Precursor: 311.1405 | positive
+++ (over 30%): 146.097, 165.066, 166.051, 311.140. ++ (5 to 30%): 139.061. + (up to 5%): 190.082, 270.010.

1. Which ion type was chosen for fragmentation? [M+H-H2O]+
2. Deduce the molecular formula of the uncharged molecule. C18H20N2O4
3. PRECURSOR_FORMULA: C18H19N2O3+
4. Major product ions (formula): 166.051 C8H8NO3+; 165.066 C8H9N2O2+; 146.097 C10H12N+; 139.061 C7H9NO2+
5. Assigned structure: Cc1cc(O)cc(=O)n1CC(=O)NC1c2ccccc2CCC1O
6. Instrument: Bruker timsTOF Pro 2
7. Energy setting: 20 eV
8. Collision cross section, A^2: 170.2
